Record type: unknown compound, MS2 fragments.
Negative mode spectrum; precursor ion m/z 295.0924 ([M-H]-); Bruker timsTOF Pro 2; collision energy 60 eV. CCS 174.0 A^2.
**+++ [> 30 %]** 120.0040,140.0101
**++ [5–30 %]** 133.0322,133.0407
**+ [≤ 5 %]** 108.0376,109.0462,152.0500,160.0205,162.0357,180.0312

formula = C14H17FN2O2S
rdbe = 7
smiles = CSCc1cc(C(=O)NC2CC(=O)N(C)C2)ccc1F
